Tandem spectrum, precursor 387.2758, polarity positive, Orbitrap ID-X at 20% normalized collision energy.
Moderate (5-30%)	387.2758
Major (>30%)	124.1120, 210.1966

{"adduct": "[M+H]+", "formula": "C22H34N4O2", "precursor_ion": "C22H35N4O2+", "rdbe": "8", "smiles": "COc1cccc(CCNC(=O)N2CCN(C3CC4CCC(C3)N4C)CC2)c1"}
